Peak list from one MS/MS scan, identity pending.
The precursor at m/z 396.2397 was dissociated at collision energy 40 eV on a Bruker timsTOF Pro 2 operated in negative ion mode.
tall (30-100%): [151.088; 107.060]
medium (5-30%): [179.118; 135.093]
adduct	[M-H]-
neutral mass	397.2478
precursor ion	C22H30N5O2-
fragments	179.118 C10H15N2O-; 151.088 C8H11N2O-; 107.060 C6H7N2-
formula	C22H31N5O2
rdbe	10
groups	amide, aniline nitrogen, pyridine, pyrrolidine, pyrazole
smiles	CCn1nc2c(c1C(=O)NCc1ccc(C)nc1N1CCCC1)CC(C)OC2C
